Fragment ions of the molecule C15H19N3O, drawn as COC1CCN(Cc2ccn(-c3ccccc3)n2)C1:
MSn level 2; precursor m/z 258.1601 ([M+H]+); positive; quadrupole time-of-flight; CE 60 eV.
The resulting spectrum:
dominant | 77.039 [C6H5+] 130.066 117.058 103.055 116.050
intermediate | 157.076 [C10H9N2+] 89.039 90.046 128.050 [C9H6N+] 155.061 [C10H7N2+] 156.069 [C10H8N2+] 104.050
Ion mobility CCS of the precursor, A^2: 161.9
